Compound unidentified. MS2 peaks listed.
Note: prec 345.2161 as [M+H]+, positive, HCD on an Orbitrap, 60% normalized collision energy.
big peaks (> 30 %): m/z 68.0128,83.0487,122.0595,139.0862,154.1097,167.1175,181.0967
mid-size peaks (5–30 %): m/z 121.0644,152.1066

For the [M+H]+ case the neutral comes to 345.2161 - 1.0073 = 344.2088 Da.
Q: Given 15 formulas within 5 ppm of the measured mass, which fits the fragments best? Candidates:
C14H29N6O2P -0.4 ppm, 100%
C15H29ClN6O -0.9 ppm, 86%
C13H25FN8O2 +1.1 ppm, 100%
C20H28N2O3 -3.4 ppm, 100%
C16H24N8O +4.4 ppm, 86%
Candidate C20H28N2O3 preferred (-3.4 ppm, RDBE 8); candidates such as C14H29N6O2P achieve the same coverage only with more heteroatom kinds.
Fragment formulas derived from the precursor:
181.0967 C9H13N2O2+, loss of C11H16O
167.1175 C9H15N2O+, loss of C11H14O2
154.1097 C8H14N2O+, loss of C12H15O2
152.1066 C9H14NO+, loss of C11H15NO2
139.0862 C7H11N2O+, loss of C13H18O2
122.0595 C7H8NO+, loss of C13H21NO2
121.0644 C8H9O+, loss of C12H20N2O2
83.0487 C5H7O+, loss of C15H22N2O2
68.0128 C3H2NO+, loss of C17H27NO2
Assign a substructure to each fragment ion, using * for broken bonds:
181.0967 *C(=O)NN=C1CC(=O)CC(C)(C)C1
154.1097 *NN=C1CC(=O)CC(C)(C)C1
121.0644 *COc1cc(C)ccc1*
83.0487 *C(=O)CC(*)(C)C
Formula C20H28N2O3 - structure Cc1ccc(C(C)C)c(OCC(=O)NN=C2CC(=O)CC(C)(C)C2)c1.
